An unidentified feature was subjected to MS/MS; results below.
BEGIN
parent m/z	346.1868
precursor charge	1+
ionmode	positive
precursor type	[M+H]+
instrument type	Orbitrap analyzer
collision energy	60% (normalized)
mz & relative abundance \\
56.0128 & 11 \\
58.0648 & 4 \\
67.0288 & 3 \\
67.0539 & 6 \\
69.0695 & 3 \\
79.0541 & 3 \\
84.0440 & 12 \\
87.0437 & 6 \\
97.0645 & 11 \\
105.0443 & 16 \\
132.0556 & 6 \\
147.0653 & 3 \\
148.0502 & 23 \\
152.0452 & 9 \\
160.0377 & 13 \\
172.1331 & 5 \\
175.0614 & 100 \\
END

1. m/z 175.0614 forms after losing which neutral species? C9H17NO2
2. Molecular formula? C17H23N5O3
3. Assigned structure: CC1CN(C(=O)Nc2ccnc3cc(C)nn23)CC2(CCOCC2)O1
